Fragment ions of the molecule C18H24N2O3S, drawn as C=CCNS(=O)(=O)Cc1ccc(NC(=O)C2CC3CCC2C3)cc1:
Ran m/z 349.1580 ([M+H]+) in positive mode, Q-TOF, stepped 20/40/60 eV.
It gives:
strong (>30%): 106.066 228.138
medium (5-30%): 95.085
weak (<5%): 79.053 107.062 230.149 67.055 107.074
CCS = 192.4
